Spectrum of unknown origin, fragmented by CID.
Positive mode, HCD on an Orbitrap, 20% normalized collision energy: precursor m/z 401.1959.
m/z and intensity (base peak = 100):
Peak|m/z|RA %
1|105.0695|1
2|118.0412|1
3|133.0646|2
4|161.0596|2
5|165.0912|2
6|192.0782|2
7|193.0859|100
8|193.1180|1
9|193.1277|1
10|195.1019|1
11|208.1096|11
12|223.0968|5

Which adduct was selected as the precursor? [M+H-H2O]+
Which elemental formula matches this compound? C23H30O7
Inferred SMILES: C=CCc1cc(OC)c(OC(C)C(O)c2cc(OC)c(OC)c(OC)c2)c(OC)c1
Proposed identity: 2-(4-Allyl-2,6-dimethoxyphenoxy)-1-(3,4,5-trimethoxyphenyl)-1-propanol
